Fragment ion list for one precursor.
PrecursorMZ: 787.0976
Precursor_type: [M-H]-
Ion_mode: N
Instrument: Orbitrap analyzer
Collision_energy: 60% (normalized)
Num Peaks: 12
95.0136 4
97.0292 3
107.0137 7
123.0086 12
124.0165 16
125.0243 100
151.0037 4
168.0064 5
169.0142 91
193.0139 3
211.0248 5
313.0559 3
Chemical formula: C34H28O22
Structure, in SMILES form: O=C(OCC1OC(OC(=O)c2cc(O)c(O)c(O)c2)C(O)C(OC(=O)c2cc(O)c(O)c(O)c2)C1OC(=O)c1cc(O)c(O)c(O)c1)c1cc(O)c(O)c(O)c1
What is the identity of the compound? 1,3,4,6-Tetragalloylglucose
